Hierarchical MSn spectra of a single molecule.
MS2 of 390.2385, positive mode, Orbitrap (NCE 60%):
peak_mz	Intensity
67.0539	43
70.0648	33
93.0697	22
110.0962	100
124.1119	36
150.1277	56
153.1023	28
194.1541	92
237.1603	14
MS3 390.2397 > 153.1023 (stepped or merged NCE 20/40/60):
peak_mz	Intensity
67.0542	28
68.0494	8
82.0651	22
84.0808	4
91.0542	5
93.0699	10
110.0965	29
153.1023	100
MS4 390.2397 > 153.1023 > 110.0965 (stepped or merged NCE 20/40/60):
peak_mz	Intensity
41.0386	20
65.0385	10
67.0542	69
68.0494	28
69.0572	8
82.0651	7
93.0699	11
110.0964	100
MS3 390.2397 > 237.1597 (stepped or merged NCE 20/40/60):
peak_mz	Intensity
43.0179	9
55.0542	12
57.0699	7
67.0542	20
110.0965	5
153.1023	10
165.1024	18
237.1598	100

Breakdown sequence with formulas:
C21H32N3O4+ -(C13H19NO3)-> C8H13N2O+ -(CHNO)-> C7H12N+
C21H32N3O4+ -(C8H11NO2)-> C13H21N2O2+
{"adduct": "[M+H]+", "formula": "C21H31N3O4", "smiles": "COc1cccc(NC(=O)NC2CC3CCC(C2)N3C2CCOCC2)c1OC", "name": "1-(2,3-Dimethoxyphenyl)-3-[8-(oxan-4-yl)-8-azabicyclo[3.2.1]octan-3-yl]urea"}
